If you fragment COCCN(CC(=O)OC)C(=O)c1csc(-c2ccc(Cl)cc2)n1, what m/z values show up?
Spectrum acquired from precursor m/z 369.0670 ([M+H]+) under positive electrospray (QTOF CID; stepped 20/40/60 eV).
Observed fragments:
m/z & intensité \\
150.0110 & 18 \\
159.0142 & 6 \\
193.9832 & 32 \\
221.9785 & 100 \\
239.9889 & 6 \\
309.0464 & 30 \\
337.0423 & 82 \\
369.0684 & 9 \\
Ion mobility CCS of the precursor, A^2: 181.6
